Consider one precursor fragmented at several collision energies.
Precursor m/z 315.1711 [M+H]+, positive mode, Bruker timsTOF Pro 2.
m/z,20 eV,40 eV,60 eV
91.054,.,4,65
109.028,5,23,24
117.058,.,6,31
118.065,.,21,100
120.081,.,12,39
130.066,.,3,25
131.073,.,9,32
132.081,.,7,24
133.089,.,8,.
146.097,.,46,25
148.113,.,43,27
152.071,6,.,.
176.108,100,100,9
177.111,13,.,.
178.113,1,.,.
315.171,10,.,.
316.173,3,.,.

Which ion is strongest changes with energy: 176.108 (C11H14NO+) at the low end, 118.065 (C8H8N+) at the high end.
Fragments	176.108 C11H14NO+; 148.113 C10H14N+; 146.097 C10H12N+; 132.081 C9H10N+; 131.073 C9H9N+; 130.066 C9H8N+; 120.081 C8H10N+; 118.065 C8H8N+
Formula	C18H22N2O3
Smiles	Cc1ccc(C(=O)N(C)Cc2ccccc2N2CCOCC2)o1
